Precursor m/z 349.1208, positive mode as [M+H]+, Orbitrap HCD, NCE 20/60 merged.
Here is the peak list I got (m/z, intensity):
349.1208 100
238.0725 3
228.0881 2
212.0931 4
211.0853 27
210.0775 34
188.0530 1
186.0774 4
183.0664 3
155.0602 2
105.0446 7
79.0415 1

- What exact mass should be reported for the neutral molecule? 348.1135
- Precursor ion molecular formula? C18H14FN6O+
- Write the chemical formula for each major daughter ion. 238.0725 C12H8N5O+, 212.0931 C11H10N5+, 210.0775 C11H8N5+
- Annotation, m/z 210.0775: C11H8N5+
- Best-fit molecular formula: C18H13FN6O
- Degrees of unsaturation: 15
- In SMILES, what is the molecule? Cc1c(C(=O)Nc2ccc(F)cc2)cnc2nc(-c3cccnc3)nn12
